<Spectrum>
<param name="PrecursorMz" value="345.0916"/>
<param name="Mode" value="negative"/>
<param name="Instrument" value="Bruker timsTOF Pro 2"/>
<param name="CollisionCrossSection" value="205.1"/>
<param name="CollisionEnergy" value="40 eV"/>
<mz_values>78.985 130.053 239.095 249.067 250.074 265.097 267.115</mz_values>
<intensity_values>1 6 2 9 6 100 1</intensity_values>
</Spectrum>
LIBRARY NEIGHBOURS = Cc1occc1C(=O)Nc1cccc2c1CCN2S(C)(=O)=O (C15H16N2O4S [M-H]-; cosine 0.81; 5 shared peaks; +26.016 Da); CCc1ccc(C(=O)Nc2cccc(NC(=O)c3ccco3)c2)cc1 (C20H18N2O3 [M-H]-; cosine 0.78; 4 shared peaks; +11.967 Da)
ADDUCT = [M-H]-
CANDIDATE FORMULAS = C17H18N2O4S (+0.4 ppm), C14H19FN2O5S (-2.9 ppm), C12H18F4N2O3S (+4.2 ppm), C18H19O5P (+5.4 ppm), C17H18F4OS (-7.4 ppm); 92 CHNOPSFCl formulas within 10 ppm
FORMULA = C17H18N2O4S
RDBE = 10
GROUPS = amide, methoxy, aniline nitrogen, sulfonamide, benzene ring
SMILES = COc1ccc(C(=O)Nc2cccc3c2CCN3S(C)(=O)=O)cc1
NAME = N-(1-methanesulfonyl-2,3-dihydro-1H-indol-4-yl)-4-methoxybenzamide
